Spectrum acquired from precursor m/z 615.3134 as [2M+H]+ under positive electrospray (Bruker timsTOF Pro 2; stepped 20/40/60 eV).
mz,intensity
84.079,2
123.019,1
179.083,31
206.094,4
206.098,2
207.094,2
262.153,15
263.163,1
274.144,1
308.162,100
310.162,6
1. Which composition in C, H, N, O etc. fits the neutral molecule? C15H21N3O4
2. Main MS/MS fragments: 308.162 C15H22N3O4+, 262.153 C14H20N3O2+, 179.083 C9H11N2O2+
3. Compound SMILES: CCCCn1nc(C(=O)N2CCC(C)(C(=O)O)C2)ccc1=O
